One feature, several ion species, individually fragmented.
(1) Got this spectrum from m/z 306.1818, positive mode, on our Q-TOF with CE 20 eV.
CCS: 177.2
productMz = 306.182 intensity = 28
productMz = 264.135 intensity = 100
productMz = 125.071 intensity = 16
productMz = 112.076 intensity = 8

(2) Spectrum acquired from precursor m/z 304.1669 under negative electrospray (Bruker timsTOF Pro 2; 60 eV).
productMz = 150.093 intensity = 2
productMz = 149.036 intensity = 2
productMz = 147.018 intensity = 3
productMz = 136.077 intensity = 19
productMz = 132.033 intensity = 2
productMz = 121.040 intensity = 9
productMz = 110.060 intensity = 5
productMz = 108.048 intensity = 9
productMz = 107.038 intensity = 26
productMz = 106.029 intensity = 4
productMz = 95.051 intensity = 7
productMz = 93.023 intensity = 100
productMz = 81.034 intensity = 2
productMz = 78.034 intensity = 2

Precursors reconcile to 305.1745 from 306.1818 as [M+H]+, 305.1742 from 304.1669 as [M-H]-.
Best-fit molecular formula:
C16H23N3O3
Determine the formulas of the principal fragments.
from the [M-H]- precursor, 136.077 C8H10NO-, 121.040 C6H5N2O-, 107.038 C6H5NO-, 95.051 C6H7O-, 93.023 C5H3NO-
Report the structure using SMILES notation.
CCCOc1cc(CNC(=O)C2CC(C)CC(=O)N2)ccn1
